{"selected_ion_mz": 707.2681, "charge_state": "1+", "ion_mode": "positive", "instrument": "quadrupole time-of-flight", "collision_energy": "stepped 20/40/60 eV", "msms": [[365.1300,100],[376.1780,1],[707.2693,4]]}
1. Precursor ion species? [2M+Na]+
2. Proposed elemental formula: C16H20F2N2O4
